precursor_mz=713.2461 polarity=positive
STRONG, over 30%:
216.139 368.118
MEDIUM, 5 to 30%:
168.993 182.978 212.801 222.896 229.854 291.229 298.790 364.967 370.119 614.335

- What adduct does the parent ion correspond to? [2M+Na]+
- Candidate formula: C15H24ClN3O2S
- Proper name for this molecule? 4-(2-chloro-6-methylphenyl)-N-methyl-N-(propan-2-yl)piperazine-1-sulfonamide
- Putative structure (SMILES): Cc1cccc(Cl)c1N1CCN(S(=O)(=O)N(C)C(C)C)CC1
- Instrument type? Bruker timsTOF Pro 2
- CE: 40 eV
- CCS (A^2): 266.3
